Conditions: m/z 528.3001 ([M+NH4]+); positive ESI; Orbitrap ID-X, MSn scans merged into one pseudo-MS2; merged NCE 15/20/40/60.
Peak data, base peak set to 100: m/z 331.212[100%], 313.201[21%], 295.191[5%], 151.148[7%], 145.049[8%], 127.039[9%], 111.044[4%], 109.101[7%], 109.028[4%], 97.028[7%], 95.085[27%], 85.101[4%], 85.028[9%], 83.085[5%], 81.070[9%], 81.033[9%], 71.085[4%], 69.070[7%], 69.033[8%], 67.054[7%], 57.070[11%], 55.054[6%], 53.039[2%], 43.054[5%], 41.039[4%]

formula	C23H42O12
fragments	331.212 C17H31O6+; 313.201 C17H29O5+; 95.085 C7H11+; 81.033 C5H5O+; 57.070 C4H9+
diagnostic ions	57.070 = butyl cation
class	Lipids and lipid-like molecules / Saccharolipids
groups	ester; alcohol; glycoside; long alkyl chain
smiles	CC(C)CCCCCCCC(=O)OCC1OC(OC2OC(CO)C(O)C(O)C2O)C(O)C(O)C1O
